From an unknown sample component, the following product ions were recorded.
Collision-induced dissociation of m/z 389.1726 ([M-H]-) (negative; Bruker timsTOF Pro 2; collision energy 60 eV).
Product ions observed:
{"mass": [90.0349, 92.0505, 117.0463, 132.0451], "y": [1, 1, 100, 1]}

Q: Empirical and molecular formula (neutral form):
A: C21H22N6O2
Q: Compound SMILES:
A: n1nnn(-c2ccccc2)c1CNC(=O)C1(C)CCCN1C(=O)c1ccccc1
Q: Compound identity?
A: 1-benzoyl-2-methyl-N-[(1-phenyl-1H-1,2,3,4-tetrazol-5-yl)methyl]pyrrolidine-2-carboxamide
